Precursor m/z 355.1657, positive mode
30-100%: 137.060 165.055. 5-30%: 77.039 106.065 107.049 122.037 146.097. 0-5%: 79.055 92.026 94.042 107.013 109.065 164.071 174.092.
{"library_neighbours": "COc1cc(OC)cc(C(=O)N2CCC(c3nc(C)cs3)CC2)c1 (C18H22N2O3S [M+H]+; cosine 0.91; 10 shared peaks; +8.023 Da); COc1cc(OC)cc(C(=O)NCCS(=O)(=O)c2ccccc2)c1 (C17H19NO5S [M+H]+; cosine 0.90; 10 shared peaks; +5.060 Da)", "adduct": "[M+H]+", "neutral_mass": "354.1580", "candidate_formulas": "C20H22N2O4 (+1.3 ppm), C17H26ClF3O2 (+3.1 ppm), C15H28FO6P (-6.6 ppm); 66 CHNOPSFCl formulas within 10 ppm", "formula": "C20H22N2O4", "precursor_ion": "C20H23N2O4+", "fragments": "165.055 C9H9O3+; 146.097 C10H12N+; 137.060 C8H9O2+; 122.037 C7H6O2+; 109.065 C7H9O+; 107.049 C7H7O+; 106.065 C7H8N+; 77.039 C6H5+", "groups": "amide; lactam; methoxy; benzene ring", "smiles": "COc1cc(OC)cc(C(=O)NC2CCCN(c3ccccc3)C2=O)c1", "instrument": "Bruker timsTOF Pro 2", "collision_energy": "40 eV", "ccs": "190.9"}
